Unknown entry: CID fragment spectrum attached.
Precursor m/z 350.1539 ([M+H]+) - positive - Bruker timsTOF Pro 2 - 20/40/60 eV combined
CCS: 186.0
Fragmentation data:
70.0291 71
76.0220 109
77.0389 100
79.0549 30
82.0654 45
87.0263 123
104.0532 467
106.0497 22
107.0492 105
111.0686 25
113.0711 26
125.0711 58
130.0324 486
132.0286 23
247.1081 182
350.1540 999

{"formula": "C17H23N3O3S", "smiles": "O=C(NC1CCN(C(=O)COc2ccccc2)C1)N1CCSCC1", "name": "N-[1-(2-phenoxyacetyl)pyrrolidin-3-yl]thiomorpholine-4-carboxamide"}
